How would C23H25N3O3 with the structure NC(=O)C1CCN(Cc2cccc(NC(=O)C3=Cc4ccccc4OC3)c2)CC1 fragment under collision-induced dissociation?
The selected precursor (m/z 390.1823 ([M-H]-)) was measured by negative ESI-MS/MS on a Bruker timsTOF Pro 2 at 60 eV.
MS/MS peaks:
# big peaks (above 30% of base peak)
131.051
# mid-size peaks (5-30%)
103.056, 130.043
